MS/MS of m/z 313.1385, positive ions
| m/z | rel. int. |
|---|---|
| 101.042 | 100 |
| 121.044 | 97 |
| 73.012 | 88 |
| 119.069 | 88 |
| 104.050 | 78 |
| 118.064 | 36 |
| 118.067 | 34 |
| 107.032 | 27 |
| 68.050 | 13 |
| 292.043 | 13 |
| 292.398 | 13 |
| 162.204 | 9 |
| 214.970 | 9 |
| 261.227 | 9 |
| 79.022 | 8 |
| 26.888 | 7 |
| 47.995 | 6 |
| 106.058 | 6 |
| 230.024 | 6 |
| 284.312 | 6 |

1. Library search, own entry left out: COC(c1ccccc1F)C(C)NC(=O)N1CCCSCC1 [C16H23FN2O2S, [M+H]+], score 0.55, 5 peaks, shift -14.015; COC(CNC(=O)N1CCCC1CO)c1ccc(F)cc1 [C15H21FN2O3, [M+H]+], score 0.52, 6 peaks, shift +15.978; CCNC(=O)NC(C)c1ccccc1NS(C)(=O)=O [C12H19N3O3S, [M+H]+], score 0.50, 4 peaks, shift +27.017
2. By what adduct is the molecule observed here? [M+H]+
3. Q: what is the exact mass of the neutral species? 312.1308
4. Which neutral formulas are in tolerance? C23H17F (-0.7 ppm), C15H21FN2O2S (+1.4 ppm), C10H22ClFN6S (+4.2 ppm); 38 CHNOPSFCl formulas within 10 ppm
5. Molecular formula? C15H21FN2O2S
6. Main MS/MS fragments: 118.064 C8H8N+, 101.042 C5H9S+, 73.012 C3H5S+, 68.050 C4H6N+
7. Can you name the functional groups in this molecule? methoxy; urea; thioether; benzene ring; aryl fluoride
8. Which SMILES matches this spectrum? COC(CNC(=O)NCC1(SC)CC1)c1ccc(F)cc1
9. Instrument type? Bruker timsTOF Pro 2
10. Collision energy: 60 eV
11. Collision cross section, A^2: 250.7
